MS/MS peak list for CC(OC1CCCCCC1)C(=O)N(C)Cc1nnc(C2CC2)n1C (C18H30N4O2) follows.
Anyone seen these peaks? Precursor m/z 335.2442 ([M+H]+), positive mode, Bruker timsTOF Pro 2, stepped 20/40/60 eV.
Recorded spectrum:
{"peaks": [[68.050,25,"C4H6N+"],[82.065,35,"C5H8N+"],[97.101,62,"C7H13+"],[124.087,1000,"C6H10N3+"],[136.087,225,"C7H10N3+"],[167.130,842,"C8H15N4+"],[190.087,149],[193.145,50,"C10H17N4+"],[239.151,503,"C11H19N4O2+"],[335.245,391,"C18H31N4O2+"]]}
CCS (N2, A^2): 186.6
